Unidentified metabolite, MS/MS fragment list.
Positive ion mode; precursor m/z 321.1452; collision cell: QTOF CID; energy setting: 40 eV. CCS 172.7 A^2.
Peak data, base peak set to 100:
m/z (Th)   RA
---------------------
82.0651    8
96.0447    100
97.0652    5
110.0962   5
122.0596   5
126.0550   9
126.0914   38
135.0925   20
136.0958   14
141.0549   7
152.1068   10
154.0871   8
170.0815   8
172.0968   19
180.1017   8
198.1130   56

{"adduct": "[M+H]+", "fragments": "198.1130 C10H16NO3+; 172.0968 C8H14NO3+; 135.0925 C8H11N2+; 126.0914 C7H12NO+; 96.0447 C5H6NO+", "formula": "C16H20N2O5", "rdbe": "8", "smiles": "CC(Oc1cccnc1)C(=O)N1CC2COCCC2(C(=O)O)C1"}
